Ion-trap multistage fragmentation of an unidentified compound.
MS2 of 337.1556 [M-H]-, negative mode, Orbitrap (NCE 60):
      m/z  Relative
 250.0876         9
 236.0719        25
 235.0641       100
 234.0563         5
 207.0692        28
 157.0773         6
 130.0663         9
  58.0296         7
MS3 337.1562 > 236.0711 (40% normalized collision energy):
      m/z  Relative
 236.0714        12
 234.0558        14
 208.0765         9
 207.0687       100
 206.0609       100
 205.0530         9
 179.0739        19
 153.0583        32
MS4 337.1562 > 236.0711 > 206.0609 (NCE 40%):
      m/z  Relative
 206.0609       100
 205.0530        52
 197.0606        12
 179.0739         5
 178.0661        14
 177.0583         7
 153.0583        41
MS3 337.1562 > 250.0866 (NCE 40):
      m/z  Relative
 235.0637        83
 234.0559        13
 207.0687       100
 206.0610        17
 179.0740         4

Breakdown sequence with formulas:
C20H21N2O3- -(C4H9NO)-> C16H12NO2-
Write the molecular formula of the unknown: C20H22N2O3. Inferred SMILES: c1(OC)c(OC)cccc1C(CNC(C)=O)c1c[nH]c2ccccc12.
